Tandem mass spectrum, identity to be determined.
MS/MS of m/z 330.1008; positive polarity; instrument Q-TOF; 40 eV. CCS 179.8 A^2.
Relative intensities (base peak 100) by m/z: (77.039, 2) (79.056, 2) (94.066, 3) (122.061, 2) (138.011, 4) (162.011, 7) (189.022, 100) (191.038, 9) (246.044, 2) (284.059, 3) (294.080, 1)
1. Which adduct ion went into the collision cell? [M+H]+
2. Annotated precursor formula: C17H17ClN3O2+
3. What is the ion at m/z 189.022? C10H6ClN2+
4. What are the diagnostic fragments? 77.039 = phenyl
5. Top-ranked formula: C17H16ClN3O2
6. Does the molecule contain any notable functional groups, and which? amide, alcohol, benzene ring, pyrrolidine, pyrimidine, aryl chloride
7. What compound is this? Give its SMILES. O=C(c1ccnc(-c2ccc(Cl)cc2)n1)N1CC(O)C2(CC2)C1
